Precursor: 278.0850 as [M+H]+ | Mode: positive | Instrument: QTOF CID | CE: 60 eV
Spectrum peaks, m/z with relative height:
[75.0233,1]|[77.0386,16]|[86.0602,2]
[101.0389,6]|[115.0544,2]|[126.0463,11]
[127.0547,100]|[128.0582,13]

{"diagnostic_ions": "77.0386 = phenyl", "formula": "C14H15NO3S", "rdbe": "8", "groups": "sulfonamide, benzene ring, morpholine", "smiles": "O=S(=O)(c1cccc2ccccc12)N1CCOCC1"}
